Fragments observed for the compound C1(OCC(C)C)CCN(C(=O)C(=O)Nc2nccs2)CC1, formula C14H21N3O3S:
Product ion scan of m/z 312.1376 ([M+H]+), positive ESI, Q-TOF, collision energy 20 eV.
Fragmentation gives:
HIGH: 84.081 [C5H10N+], 126.997 [C4H3N2OS+], 158.155 [C9H20NO+], 312.138 [C14H22N3O3S+]
MID: 128.071 [C6H10NO2+], 154.991 [C5H3N2O2S+], 184.134 [C10H18NO2+], 238.065 [C10H12N3O2S+]
